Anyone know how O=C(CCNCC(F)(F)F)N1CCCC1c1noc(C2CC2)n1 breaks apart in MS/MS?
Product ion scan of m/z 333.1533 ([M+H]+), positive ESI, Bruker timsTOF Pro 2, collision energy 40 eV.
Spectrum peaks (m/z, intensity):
strong (>30%): 70.0655 [C4H8N+] 112.0377 [C3H5F3N+]
medium (5-30%): 92.0315 [C3H4F2N+] 234.1249 [C12H16N3O2+]
weak (<5%): 69.0341 [C4H5O+] 112.0873 [C5H10N3+] 180.1140
CCS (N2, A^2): 176.8
